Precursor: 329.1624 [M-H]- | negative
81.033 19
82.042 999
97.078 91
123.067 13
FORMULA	C17H22N4O3
SMILES	c1(CN2CCOc3ccccc3C2C(=O)O)ncnn1CC(C)C
INSTRUMENT	Bruker timsTOF Pro 2
COLLISION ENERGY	40 eV
CCS	176.7
